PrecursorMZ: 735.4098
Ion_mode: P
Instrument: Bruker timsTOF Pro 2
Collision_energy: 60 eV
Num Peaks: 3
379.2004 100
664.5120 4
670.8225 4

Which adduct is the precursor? [2M+Na]+
Candidate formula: C21H28N2O3
Main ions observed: 379.2004 C21H28N2NaO3+
